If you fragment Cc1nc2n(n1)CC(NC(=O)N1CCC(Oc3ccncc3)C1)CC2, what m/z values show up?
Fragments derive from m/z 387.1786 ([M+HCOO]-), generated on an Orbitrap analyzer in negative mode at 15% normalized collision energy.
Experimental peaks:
30-100%: 44.998, 94.029 [C5H4NO-], 341.173 [C17H21N6O2-]
0-5%: 246.135 [C12H16N5O-]
